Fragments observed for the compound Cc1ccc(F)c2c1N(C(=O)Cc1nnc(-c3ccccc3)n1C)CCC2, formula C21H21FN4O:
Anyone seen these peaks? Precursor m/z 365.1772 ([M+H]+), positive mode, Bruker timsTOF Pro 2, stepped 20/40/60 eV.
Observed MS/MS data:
major (>30%): m/z 172.0878,200.0828,365.1781
moderate (5-30%): m/z 118.0661,164.0645,192.0828
